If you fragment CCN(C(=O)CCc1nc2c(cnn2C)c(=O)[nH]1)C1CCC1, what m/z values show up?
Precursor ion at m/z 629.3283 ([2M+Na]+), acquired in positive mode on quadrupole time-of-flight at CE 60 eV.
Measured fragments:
84.081 20 C5H10N+
111.042 8
112.073 9
112.076 16 C6H10NO+
126.090 18 C7H12NO+
154.085 26
154.088 12
191.130 57
192.141 5
205.070 15
205.076 6
227.055 47 C11H7N4O2+
326.158 100 C15H21N5NaO2+
Ion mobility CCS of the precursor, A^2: 248.7
